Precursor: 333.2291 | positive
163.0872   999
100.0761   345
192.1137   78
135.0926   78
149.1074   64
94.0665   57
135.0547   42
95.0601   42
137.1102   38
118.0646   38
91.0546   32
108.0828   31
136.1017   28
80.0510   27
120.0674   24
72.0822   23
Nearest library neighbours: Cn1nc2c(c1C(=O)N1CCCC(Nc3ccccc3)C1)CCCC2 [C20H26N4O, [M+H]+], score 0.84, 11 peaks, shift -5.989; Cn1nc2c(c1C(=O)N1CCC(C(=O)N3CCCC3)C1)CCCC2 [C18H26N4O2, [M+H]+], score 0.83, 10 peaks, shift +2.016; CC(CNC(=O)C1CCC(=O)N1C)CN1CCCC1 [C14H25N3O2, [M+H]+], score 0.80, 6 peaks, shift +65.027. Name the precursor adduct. [M+H]+. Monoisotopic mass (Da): 332.2212. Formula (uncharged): C18H28N4O2. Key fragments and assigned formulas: 192.1137 C10H14N3O+; 163.0872 C9H11N2O+; 149.1074 C9H13N2+; 135.0926 C8H11N2+; 100.0761 C5H10NO+. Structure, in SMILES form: Cn1nc2c(c1C(=O)N1CCC(CN3CCOCC3)C1)CCCC2. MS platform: Bruker timsTOF Pro 2. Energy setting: 60 eV. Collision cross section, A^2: 189.5.
